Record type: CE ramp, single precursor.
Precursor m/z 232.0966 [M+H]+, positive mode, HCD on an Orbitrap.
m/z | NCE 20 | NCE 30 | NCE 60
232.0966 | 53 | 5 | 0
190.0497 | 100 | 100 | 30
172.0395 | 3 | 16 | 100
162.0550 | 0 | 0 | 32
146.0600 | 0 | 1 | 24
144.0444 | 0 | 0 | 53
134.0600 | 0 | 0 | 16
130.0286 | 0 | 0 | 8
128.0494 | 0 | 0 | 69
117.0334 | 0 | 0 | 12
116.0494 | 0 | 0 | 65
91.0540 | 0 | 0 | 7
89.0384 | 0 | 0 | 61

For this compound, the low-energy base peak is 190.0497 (C10H8NO3+) and the high-energy base peak is 172.0395 (C10H6NO2+).
FRAGMENTS	190.0497 C10H8NO3+, 172.0395 C10H6NO2+, 162.0550 C9H8NO2+, 146.0600 C9H8NO+, 144.0444 C9H6NO+, 128.0494 C9H6N+, 116.0494 C8H6N+
FORMULA	C13H13NO3
SMILES	CC(C)n1cc(C(=O)O)c2ccccc2c1=O
